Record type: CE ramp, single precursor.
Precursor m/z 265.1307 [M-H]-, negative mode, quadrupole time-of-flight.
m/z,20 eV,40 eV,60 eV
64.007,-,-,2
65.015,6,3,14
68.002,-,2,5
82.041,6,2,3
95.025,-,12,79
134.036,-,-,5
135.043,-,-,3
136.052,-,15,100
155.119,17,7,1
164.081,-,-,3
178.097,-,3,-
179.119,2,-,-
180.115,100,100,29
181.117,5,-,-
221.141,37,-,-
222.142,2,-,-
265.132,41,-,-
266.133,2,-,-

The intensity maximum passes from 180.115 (C9H14N3O-) at low energy to 136.052 (C6H6N3O-) at high energy.
What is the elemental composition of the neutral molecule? C12H18N4O3
Putative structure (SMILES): C(=O)(Nc1cc(C(=O)O)[nH]n1)C1CCN(C)C1CC
